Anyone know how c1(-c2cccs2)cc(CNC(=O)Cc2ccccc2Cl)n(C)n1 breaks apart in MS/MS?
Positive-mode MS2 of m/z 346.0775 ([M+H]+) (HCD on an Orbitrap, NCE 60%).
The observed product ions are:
mz:
177.0477,125.0148,165.0478,136.0212,134.0181,150.0368,148.0211,109.0102,117.0569,135.0259,104.0491,149.0290,110.0055
intensity:
100,13,11,10,8,7,6,3,3,3,3,2,2
label:
C9H9N2S+,C7H6Cl+,C8H9N2S+,-,-,-,C8H6NS+,-,C8H7N+,-,C7H6N+,-,-
